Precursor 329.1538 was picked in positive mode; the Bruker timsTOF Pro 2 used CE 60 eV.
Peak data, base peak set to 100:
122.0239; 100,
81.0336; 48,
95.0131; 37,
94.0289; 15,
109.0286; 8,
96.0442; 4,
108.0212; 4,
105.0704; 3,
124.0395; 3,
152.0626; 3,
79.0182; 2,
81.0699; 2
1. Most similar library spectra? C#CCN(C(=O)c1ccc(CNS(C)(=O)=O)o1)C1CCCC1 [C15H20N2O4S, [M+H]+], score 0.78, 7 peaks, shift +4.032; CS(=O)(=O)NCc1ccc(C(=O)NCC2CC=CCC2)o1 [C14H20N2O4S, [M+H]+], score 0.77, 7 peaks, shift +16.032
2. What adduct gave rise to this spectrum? [M+H]+
3. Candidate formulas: C17H26Cl2N2 (-2.4 ppm), C15H24N2O4S (+2.6 ppm), C10H25ClN6O2S (+5.2 ppm), C17H22F2O4 (-6.4 ppm), C15H27ClF2OS (+7.9 ppm); 50 CHNOPSFCl formulas within 10 ppm
4. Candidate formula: C15H24N2O4S
5. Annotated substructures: amide, sulfonamide, furan
6. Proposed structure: CC1CCCC(C)N(C(=O)c2ccc(CNS(C)(=O)=O)o2)C1
7. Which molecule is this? N-{[5-(2,6-dimethylazepane-1-carbonyl)furan-2-yl]methyl}methanesulfonamide
